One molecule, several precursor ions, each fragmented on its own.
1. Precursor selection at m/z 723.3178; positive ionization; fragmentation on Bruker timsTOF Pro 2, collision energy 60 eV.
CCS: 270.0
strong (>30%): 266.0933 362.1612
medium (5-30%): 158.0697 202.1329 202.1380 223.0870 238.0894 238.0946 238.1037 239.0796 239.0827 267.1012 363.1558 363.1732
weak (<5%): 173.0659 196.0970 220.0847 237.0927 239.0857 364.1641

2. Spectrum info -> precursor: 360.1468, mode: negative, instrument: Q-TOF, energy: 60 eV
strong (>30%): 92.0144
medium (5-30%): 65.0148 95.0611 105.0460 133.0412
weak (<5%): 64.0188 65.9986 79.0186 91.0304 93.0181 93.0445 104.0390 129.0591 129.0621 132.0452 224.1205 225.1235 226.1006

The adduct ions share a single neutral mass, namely 361.1553 from 723.3178 as [2M+H]+, 361.1541 from 360.1468 as [M-H]-.
FORMULA: C20H19N5O2
FRAGMENTS: from the [2M+H]+ precursor, 362.1612 C20H20N5O2+; 266.0933 C15H12N3O2+; 202.1329 C12H16N3+; 158.0697 C9H8N3+
SMILES: Cc1ncn(Cc2cccc(NC(=O)c3cc(-c4ccco4)[nH]n3)c2)c1C
